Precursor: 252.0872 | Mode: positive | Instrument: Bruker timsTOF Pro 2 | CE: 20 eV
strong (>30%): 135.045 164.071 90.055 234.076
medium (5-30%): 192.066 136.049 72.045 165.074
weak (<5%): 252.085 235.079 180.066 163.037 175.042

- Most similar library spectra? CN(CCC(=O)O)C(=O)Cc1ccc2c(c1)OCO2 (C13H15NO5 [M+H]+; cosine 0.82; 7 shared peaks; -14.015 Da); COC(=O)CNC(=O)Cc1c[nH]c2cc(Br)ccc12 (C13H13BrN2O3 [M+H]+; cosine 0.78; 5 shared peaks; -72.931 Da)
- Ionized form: [M+H]+
- Neutral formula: C12H13NO5
- Anything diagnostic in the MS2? 135.045 = methylenedioxybenzyl or methoxybenzoyl
- Connectivity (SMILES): c1(CC(=O)NCCC(=O)O)ccc2c(c1)OCO2
